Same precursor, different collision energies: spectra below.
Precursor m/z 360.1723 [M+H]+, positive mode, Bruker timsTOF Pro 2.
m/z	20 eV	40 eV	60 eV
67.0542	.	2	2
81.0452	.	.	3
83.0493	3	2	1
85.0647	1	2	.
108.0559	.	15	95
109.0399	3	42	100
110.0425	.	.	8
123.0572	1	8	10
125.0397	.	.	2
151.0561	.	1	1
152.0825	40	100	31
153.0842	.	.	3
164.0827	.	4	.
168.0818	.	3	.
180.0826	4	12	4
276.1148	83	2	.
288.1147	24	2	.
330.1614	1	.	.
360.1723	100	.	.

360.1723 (C19H23FN3O3+) rules the low-energy spectrum, and 109.0399 (C5H5N2O+) rules the high-energy one.
Can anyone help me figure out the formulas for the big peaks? 288.1147 C15H15FN3O2+; 276.1148 C14H15FN3O2+; 180.0826 C10H11FNO+; 109.0399 C5H5N2O+; 108.0559 C5H6N3+. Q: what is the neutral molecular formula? C19H22FN3O3. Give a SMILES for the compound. Cc1cn(C2CCOCC2)nc1C(=O)N1CCOc2ccc(F)cc2C1. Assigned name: 7-fluoro-4-[4-methyl-1-(oxan-4-yl)-1H-pyrazole-3-carbonyl]-2,3,4,5-tetrahydro-1,4-benzoxazepine.
